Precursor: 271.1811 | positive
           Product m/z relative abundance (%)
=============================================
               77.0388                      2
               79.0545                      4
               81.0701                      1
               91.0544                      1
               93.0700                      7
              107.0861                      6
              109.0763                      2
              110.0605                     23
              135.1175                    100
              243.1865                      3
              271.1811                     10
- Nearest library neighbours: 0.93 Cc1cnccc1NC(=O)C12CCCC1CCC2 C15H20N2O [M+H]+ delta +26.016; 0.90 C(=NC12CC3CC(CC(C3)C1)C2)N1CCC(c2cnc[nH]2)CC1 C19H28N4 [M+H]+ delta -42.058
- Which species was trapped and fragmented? [M+H]+
- State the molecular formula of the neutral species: C17H22N2O
- Give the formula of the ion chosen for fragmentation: C17H23N2O+
- Identify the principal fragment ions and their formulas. 243.1865 C16H23N2+, 135.1175 C10H15+, 107.0861 C8H11+, 93.0700 C7H9+, 79.0545 C6H7+
- Double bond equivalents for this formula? 8
- Propose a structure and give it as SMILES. C12(C(=O)Nc3ccncc3C)CC3CC(CC(C3)C1)C2
- Chemical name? N-(3-methylpyridin-4-yl)adamantane-1-carboxamide
- Instrument: Bruker timsTOF Pro 2
- Energy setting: 40 eV
- CCS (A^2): 170.1
